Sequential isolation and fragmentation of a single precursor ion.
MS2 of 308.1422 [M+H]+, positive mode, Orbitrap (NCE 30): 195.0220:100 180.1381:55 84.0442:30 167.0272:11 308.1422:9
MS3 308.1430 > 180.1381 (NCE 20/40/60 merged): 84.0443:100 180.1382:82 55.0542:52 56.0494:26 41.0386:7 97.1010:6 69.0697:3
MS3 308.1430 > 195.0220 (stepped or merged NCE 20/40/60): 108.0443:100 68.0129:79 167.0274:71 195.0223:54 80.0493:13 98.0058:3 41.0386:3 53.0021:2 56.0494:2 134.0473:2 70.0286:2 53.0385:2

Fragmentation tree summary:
C15H22N3O2S+ -(C4H4N2OS)-> C11H18NO+
C15H22N3O2S+ -(C7H15N)-> C8H7N2O2S+
Q: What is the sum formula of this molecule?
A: C15H21N3O2S
Q: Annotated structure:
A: O=c1ccnc2n1C(CC(=O)NC1CCCCCC1)CS2
